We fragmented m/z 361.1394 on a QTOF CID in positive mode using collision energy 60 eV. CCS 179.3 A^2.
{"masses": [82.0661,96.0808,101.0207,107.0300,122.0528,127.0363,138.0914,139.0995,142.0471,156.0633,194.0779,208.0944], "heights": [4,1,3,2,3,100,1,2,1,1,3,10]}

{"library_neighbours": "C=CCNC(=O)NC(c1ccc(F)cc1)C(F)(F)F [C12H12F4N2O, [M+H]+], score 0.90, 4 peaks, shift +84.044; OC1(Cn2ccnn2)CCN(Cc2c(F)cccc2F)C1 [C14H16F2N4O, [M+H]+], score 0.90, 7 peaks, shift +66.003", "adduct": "[M+H]+", "neutral_mass": "360.1319", "formula": "C16H22F2N2O3S", "precursor_ion": "C16H23F2N2O3S+", "smiles": "CC(C(=O)NC1CCCN(Cc2c(F)cccc2F)C1)S(C)(=O)=O", "name": "N-{1-[(2,6-difluorophenyl)methyl]piperidin-3-yl}-2-methanesulfonylpropanamide"}
